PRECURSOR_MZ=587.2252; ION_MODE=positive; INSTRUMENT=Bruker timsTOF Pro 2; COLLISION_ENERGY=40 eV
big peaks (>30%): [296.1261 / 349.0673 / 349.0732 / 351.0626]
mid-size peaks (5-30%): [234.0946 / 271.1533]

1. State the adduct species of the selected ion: [2M+H]+
2. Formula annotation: C15H19NO3S
3. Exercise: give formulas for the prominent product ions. 234.0946 C13H16NOS+
4. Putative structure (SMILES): COC(=O)C1C2CCCC2CN1C(=O)c1sccc1C
5. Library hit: methyl 2-(3-methylthiophene-2-carbonyl)-octahydrocyclopenta[c]pyrrole-1-carboxylate
